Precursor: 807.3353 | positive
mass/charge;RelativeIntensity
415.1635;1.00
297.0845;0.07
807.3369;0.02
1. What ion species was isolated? [2M+Na]+
2. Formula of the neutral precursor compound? C23H24N2O4
3. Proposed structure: CN(C(=O)COc1cccc(NC(=O)c2ccco2)c1)C(C)(C)c1ccccc1
4. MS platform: Bruker timsTOF Pro 2
5. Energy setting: stepped 20/40/60 eV
6. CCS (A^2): 258.8
